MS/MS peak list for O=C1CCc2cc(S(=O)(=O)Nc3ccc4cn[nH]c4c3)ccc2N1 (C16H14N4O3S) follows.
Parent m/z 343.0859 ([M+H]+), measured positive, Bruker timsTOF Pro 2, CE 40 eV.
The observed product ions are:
strong (>30%): 133.064
medium (5-30%): 105.045 106.054 132.056
weak (<5%): 146.061 147.069 162.056 343.086
